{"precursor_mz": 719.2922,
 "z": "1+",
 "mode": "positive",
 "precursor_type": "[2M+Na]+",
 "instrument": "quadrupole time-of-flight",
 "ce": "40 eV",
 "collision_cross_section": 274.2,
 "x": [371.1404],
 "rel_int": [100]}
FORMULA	C18H24N2O3S
